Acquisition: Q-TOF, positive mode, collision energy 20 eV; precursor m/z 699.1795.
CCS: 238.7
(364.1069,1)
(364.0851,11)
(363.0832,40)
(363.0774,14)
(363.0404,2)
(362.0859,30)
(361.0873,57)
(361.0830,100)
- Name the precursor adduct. [2M+Na]+
- What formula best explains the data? C15H16ClFN4O2
- DBE: 9
